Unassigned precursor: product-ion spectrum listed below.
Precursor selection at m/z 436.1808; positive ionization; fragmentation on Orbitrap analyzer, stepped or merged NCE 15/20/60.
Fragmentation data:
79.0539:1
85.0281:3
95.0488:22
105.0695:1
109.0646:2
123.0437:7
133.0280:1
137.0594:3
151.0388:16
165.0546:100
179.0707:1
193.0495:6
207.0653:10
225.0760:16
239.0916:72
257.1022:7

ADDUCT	[M+NH4]+
FRAGMENTS	239.0916 C12H15O5+; 165.0546 C9H9O3+; 95.0488 C6H7O+
FORMULA	C18H26O11
RDBE	6
SMILES	CC=C1C(OC2OC(CO)C(O)C(O)C2O)OC=C(C(=O)OC)C1CC(=O)OC
NAME	oleoside dimethyl ester
